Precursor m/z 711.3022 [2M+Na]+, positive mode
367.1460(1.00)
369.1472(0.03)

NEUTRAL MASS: 344.1558
FORMULA: C19H24N2O2S
INSTRUMENT: Bruker timsTOF Pro 2
COLLISION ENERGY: 40 eV
CCS: 261.8
